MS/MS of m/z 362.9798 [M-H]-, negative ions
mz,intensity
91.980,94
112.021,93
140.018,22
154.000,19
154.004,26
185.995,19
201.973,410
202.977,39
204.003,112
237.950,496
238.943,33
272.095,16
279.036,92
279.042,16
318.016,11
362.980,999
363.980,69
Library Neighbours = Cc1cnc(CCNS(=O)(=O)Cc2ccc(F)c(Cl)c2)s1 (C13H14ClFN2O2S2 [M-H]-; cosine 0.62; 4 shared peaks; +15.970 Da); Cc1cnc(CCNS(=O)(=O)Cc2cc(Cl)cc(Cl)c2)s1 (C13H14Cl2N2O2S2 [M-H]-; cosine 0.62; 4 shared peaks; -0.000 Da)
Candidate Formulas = C13H14Cl2N2O2S2 (-0.8 ppm), C12H10Cl2N2O7 (+1.6 ppm), C7H6ClF4N6O3P (+2.0 ppm), C14H9ClN4O2S2 (+4.2 ppm), C11H10ClF4O5P (-5.4 ppm); 165 CHNOPSFCl formulas within 10 ppm
Formula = C13H14Cl2N2O2S2
Fragments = 237.950 C7H6Cl2NO2S-; 201.973 C7H5ClNO2S-; 112.021 C5H6NS-; 91.980 CH2NO2S-
Groups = sulfonamide, benzene ring, thiazole, aryl chloride
Smiles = Cc1cnc(CCNS(=O)(=O)Cc2ccc(Cl)cc2Cl)s1
Instrument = Bruker timsTOF Pro 2
Collision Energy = 20 eV
Ccs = 188.4
